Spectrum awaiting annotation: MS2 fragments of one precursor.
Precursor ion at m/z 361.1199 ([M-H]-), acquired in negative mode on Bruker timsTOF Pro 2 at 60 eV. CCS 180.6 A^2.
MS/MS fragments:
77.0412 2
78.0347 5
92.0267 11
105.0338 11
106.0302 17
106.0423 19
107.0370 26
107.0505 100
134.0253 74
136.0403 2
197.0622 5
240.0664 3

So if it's [M-H]-, the molecule itself is 361.1199 + 1.0073 = 362.1272 Da.
There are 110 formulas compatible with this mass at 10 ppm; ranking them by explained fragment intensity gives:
C14H18N8O2S -0.5 ppm, 100%
C15H24Cl2N4O2 -1.3 ppm, 100%
C21H18N2O4 +1.4 ppm, 100%
C18H19FN2O5 -1.7 ppm, 100%
Parsimony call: C21H18N2O4 (+1.4 ppm, RDBE 14) beats C14H18N8O2S, which covers the fragments equally but needs more heteroatom kinds.
Product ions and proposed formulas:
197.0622 C13H9O2-, loss of C8H8N2O2
134.0253 C7H4NO2-, loss of C14H13NO2
107.0505 C7H7O-, loss of C14H10N2O3
106.0423 C7H6O-, loss of C14H11N2O3
106.0302 C6H4NO-, loss of C15H13NO3
105.0338 C7H5O-, loss of C14H12N2O3
92.0267 C6H4O-, loss of C15H13N2O3
The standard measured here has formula C21H18N2O4 and structure Cc1ccc(O)cc1C(=O)Nc1ccc(Oc2cccc(C(N)=O)c2)cc1.
